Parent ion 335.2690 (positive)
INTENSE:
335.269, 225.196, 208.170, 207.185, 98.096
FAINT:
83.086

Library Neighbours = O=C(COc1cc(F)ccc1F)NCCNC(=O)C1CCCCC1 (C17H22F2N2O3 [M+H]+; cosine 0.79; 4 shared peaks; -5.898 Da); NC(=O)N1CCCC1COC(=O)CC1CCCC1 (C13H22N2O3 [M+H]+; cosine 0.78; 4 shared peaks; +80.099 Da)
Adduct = [M+H]+
Formula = C20H34N2O2
Fragments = 225.196 C13H25N2O+, 208.170 C13H22NO+, 207.185 C13H23N2+
Groups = amide
Smiles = O=C(NC1CCCCC1NC(=O)C1CCCCC1)C1CCCCC1
Instrument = Orbitrap ID-X
Collision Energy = 20% (normalized)
